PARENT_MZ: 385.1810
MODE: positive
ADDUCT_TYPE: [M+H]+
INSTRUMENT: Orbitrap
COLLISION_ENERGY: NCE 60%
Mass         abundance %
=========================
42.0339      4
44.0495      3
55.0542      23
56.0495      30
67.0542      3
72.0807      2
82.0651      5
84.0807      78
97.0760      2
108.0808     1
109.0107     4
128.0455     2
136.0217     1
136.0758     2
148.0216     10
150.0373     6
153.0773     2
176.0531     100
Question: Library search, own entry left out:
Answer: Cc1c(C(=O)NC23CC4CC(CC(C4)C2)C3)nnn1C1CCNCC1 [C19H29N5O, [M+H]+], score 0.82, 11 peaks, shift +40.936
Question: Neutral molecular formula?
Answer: C19H24N6OS
Question: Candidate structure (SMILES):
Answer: Cc1c(C(=O)NC(C)Cc2nc3ccccc3s2)nnn1C1CCNCC1
